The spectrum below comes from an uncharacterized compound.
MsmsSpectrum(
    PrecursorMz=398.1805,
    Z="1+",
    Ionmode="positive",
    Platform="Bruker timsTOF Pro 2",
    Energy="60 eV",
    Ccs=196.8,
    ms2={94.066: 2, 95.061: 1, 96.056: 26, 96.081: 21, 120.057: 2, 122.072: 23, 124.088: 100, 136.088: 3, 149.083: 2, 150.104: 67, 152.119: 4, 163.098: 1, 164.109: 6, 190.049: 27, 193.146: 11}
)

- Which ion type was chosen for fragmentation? [M+H]+
- what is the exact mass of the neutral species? 397.1726
- Annotated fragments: 190.049 C8H7F3NO+; 96.081 C6H10N+
- Mass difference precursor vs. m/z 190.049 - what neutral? C10H16N4O
- Which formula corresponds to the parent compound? C18H22F3N5O2
- Annotated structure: CCn1cnnc1C1CCCN(CC(=O)Nc2ccc(OC(F)(F)F)cc2)C1
